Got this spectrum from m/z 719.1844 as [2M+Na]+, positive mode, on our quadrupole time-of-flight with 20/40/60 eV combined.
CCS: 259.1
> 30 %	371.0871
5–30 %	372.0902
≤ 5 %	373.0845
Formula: C17H20N2O2S2
